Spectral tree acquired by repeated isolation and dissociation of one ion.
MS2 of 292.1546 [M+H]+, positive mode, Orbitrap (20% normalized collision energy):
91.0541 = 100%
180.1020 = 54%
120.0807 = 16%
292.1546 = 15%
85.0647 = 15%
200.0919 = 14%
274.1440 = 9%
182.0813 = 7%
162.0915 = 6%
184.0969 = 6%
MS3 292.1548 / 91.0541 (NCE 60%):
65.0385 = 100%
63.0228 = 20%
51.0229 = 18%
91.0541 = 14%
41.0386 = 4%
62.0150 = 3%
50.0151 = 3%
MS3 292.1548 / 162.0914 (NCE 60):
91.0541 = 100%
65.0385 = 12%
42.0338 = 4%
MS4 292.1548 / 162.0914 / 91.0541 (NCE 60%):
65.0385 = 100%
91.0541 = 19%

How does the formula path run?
C16H22NO4+, minus C9H15NO4 gives C7H7+
C16H22NO4+, minus C6H10O3 gives C10H12NO+, minus C3H5NO gives C7H7+
Empirical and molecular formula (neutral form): C16H21NO4
2D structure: O=C(O)CCN(Cc1ccccc1)C(=O)C1CCOCC1
